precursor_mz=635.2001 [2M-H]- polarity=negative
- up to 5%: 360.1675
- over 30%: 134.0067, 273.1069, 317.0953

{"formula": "C16H18N2O3S", "fragments": "273.1069 C15H17N2OS-; 134.0067 C7H4NS-", "groups": "carboxylic acid; amide; pyridine; piperidine; thiophene", "smiles": "O=C(O)CCC1CCCCN1C(=O)c1cnc2ccsc2c1", "name": "3-(1-{thieno[3,2-b]pyridine-6-carbonyl}piperidin-2-yl)propanoic acid", "instrument": "Bruker timsTOF Pro 2", "collision_energy": "60 eV", "ccs": "237.3"}
